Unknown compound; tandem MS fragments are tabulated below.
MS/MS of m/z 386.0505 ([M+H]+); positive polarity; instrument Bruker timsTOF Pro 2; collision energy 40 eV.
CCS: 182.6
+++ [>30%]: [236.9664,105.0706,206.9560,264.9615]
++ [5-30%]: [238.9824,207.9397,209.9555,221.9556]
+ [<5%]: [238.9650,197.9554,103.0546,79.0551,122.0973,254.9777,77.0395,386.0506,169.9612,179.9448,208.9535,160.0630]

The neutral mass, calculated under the [M+H]+ assumption, is 386.0505 - 1.0073 = 385.0432 Da.
Allowing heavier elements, C18H16BrN3O2 fits at +1.6 ppm (RDBE 12).
Going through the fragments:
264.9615 C10H6BrN2O2+, loss of C8H11N
238.9824 C9H8BrN2O+, loss of C9H9NO
236.9664 C9H6BrN2O+, loss of C9H11NO
221.9556 C9H5BrNO+, loss of C9H12N2O
207.9397 C8H3BrNO+, loss of C10H14N2O
206.9560 C8H4BrN2+, loss of C10H13NO2
105.0706 C8H9+, loss of C10H8BrN3O2
103.0546 C8H7+, loss of C10H10BrN3O2
79.0551 C6H7+, loss of C12H10BrN3O2
The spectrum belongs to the C18H16BrN3O2 compound O=C(Cc1nc2ccc(Br)cc2c(=O)[nH]1)NCCc1ccccc1.
